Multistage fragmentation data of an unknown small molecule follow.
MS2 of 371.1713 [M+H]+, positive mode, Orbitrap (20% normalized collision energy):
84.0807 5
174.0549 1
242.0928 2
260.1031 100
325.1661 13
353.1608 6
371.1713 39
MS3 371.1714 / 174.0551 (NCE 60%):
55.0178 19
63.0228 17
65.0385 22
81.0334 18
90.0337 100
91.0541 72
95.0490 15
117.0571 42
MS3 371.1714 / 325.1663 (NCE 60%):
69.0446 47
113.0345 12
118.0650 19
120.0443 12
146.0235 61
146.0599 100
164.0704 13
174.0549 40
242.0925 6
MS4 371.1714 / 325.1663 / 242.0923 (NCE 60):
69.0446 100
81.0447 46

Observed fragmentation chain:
C19H23N4O4+, minus C9H15N3O2 gives C10H8NO2+
C19H23N4O4+, minus CH2O2 gives C18H21N4O2+, minus C5H9N gives C13H12N3O2+
Formula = C19H22N4O4
Smiles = c1ccc(C(=O)N2CCCCC2C(=O)O)cc1NC(=O)CCn1ccnc1
